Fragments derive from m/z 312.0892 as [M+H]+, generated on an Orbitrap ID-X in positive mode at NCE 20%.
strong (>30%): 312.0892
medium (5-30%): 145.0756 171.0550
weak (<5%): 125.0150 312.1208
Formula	C17H14ClN3O
Smiles	O=C(NCc1cccc(Cl)c1)c1cccn1-c1cccnc1
Name	N-[(3-CHLOROPHENYL)METHYL]-1-(PYRIDIN-3-YL)-1H-PYRROLE-2-CARBOXAMIDE
